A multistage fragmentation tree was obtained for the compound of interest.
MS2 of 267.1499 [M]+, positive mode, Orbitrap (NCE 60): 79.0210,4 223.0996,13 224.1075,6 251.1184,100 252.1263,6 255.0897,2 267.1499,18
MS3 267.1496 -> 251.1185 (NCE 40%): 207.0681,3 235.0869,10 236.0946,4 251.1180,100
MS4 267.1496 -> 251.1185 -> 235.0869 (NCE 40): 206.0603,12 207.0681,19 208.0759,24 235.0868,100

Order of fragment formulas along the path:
C17H19N2O+ -(CH4)-> C16H15N2O+ -(CH4)-> C15H11N2O+
- Top-ranked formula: C17H19N2O+
- Resolved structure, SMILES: C[N+](C)=c1ccc2cc3ccc(N(C)C)cc3oc-2c1
- Name: 3,6-bis(dimethylamino)xanthylium
